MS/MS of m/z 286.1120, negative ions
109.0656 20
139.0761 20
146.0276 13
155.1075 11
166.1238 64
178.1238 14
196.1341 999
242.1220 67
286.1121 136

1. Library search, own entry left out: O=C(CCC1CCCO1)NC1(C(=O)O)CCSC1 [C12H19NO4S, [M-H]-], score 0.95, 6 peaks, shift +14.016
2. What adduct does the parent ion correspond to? [M-H]-
3. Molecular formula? C13H21NO4S
4. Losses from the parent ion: CO2 (carbon dioxide) to 242.1220
5. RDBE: 4
6. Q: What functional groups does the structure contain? carboxylic acid, amide, thioether
7. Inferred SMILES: C(=O)(O)C1(NC(=O)CCC2CCCCO2)CCSC1
8. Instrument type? Bruker timsTOF Pro 2
9. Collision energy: 20/40/60 eV combined
10. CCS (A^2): 171.4
